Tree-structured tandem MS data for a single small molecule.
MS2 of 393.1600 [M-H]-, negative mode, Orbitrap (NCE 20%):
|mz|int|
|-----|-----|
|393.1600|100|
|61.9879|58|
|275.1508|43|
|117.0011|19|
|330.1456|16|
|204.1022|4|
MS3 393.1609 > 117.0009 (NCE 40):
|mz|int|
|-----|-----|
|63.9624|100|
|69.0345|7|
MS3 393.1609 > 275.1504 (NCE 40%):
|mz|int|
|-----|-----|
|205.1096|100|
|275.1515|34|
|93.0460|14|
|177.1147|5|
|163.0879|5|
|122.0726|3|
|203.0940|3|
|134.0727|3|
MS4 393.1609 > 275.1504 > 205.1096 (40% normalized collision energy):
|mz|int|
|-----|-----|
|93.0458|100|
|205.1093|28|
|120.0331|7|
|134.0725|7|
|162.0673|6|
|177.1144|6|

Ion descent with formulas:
C18H25N4O4S- -(C14H20N4O2)-> C4H5O2S-
C18H25N4O4S- -(C4H6O2S)-> C14H19N4O2- -(C4H6O)-> C10H13N4O-
FORMULA	C18H26N4O4S
SMILES	CC(C)C(=O)Nc1cc(C(=O)N2CCN(C3CCS(=O)(=O)C3)CC2)ccn1
